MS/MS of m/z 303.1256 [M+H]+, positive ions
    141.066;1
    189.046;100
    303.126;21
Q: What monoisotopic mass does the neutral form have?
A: 302.1179
Q: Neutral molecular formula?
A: C15H15FN4O2
Q: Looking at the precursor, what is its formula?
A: C15H16FN4O2+
Q: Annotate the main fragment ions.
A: 189.046 C10H6FN2O+
Q: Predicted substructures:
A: amide, benzene ring, pyrazole, aryl fluoride
Q: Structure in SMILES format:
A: CC1(C(N)=O)CN(C(=O)c2cnn(-c3ccccc3F)c2)C1
Q: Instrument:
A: Bruker timsTOF Pro 2
Q: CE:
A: 20 eV
Q: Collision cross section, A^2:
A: 170.9
